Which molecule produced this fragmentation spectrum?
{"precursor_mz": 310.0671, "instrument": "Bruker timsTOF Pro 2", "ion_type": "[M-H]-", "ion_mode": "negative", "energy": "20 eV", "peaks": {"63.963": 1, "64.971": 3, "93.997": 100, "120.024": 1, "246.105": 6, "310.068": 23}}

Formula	C13H14FN3O3S
Smiles	CNS(=O)(=O)C1CCN(C(=O)c2ccc(F)c(C#N)c2)C1
Name	1-(3-cyano-4-fluorobenzoyl)-N-methylpyrrolidine-3-sulfonamide
